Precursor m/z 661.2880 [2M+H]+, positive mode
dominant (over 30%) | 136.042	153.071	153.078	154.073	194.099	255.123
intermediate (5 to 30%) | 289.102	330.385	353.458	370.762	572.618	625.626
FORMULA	C15H23FN2O3S
FRAGMENTS	136.042 C4H10NO2S+
RDBE	5
GROUPS	amide, sulfonamide, benzene ring, aryl fluoride
SMILES	c1(F)ccc(CC(=O)NCCCN(C(C)C)S(C)(=O)=O)cc1
INSTRUMENT	Bruker timsTOF Pro 2
COLLISION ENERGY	60 eV
CCS	255.0
